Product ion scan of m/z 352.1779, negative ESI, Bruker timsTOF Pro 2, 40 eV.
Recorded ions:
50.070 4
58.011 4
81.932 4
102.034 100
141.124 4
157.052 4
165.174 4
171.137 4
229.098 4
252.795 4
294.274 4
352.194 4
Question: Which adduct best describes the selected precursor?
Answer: [M-H]-
Question: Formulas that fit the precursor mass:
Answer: C19H23N5O2 (0.0 ppm), C16H27ClF3N3 (+1.7 ppm), C11H27N7O4S (+1.8 ppm), C13H25F2N5O4 (-6.5 ppm); 31 CHNOPSFCl formulas within 10 ppm
Question: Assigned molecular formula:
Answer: C19H23N5O2
Question: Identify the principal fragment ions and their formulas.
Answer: 102.034 C7H4N-
Question: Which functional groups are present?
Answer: amide; nitrile; benzene ring
Question: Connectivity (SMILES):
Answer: Cn1nc(CC2CCCCC2NC(=O)c2cccc(C#N)c2)n(C)c1=O
Question: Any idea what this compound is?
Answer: 3-cyano-N-[(1R,2R)-2-[(1,4-dimethyl-5-oxo-4,5-dihydro-1H-1,2,4-triazol-3-yl)methyl]cyclohexyl]benzamide
